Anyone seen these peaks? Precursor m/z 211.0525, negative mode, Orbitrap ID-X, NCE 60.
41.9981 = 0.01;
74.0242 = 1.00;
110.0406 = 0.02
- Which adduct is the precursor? [M-H]-
- Formulas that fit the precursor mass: C9H9FN2O3 (+0.3 ppm), C6H14Cl2N4 (+1.1 ppm), C7H11F3N2S (+1.3 ppm), C10H13O3P (-2.1 ppm), C11H13ClO2 (-3.0 ppm)
- What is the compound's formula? C9H9FN2O3
- Which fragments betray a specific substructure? 74.0242 = glycinate
- In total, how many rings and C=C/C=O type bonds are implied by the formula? 6
- Resolved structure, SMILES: O=C(O)CNC(=O)Nc1ccccc1F
